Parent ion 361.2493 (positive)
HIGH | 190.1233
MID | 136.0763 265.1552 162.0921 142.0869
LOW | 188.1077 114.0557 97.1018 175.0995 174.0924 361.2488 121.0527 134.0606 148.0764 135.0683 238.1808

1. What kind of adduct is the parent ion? [M+H]+
2. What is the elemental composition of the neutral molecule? C21H32N2O3
3. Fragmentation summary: 265.1552 C14H21N2O3+, 190.1233 C12H16NO+, 188.1077 C12H14NO+, 162.0921 C10H12NO+, 142.0869 C7H12NO2+, 136.0763 C8H10NO+, 114.0557 C5H8NO2+, 97.1018 C7H13+
4. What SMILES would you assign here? COc1ccccc1N1CCC(NC(=O)COC2CCC(C)CC2)CC1
5. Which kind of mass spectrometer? Bruker timsTOF Pro 2
6. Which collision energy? 40 eV
7. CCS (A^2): 197.8
